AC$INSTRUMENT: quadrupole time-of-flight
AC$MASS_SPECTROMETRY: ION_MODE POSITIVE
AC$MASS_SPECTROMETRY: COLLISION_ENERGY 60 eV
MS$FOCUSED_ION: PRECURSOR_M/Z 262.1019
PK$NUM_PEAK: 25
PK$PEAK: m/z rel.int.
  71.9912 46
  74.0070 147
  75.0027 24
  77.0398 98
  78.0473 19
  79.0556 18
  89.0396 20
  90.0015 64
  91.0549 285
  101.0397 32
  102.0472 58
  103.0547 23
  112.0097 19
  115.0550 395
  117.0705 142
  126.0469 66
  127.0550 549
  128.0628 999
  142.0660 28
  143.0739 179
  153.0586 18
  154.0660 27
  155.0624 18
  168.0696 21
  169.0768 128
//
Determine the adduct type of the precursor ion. [M+H]+. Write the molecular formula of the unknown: C13H15N3OS. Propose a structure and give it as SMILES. Cc1nsc(N2CC(O)CC2c2ccccc2)n1.
